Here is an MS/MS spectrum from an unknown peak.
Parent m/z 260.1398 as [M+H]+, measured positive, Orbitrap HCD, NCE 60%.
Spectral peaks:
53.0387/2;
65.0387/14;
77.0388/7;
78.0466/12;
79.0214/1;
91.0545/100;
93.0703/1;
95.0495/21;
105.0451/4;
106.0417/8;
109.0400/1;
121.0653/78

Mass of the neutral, [M+H]+ basis: 260.1398 - 1.0073 = 259.1325 Da
7 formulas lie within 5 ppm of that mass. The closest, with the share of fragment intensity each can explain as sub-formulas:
C6H19ClFN7O +0.6 ppm, 77%
C7H17N9S -0.9 ppm, 56%
C14H17N3O2 +1.7 ppm, 99%
C11H18FN3O3 -2.7 ppm, 98%
C12H22NO3P -4.7 ppm, 97%
Fragment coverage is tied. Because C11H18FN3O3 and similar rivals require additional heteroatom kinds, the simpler C14H17N3O2 is chosen (+1.7 ppm; RDBE 8).
Interpretation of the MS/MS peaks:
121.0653 C8H9O+, loss of C6H9N3O
106.0417 C7H6O+, loss of C7H12N3O
95.0495 C6H7O+, loss of C8H11N3O
91.0545 C7H7+, loss of C7H11N3O2; benzyl/tropylium
78.0466 C6H6+, loss of C8H12N3O2
77.0388 C6H5+, loss of C8H13N3O2; phenyl
65.0387 C5H5+, loss of C9H13N3O2
The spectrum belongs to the C14H17N3O2 compound COc1cccc(CN(C)C(=O)c2[nH]ncc2C)c1.
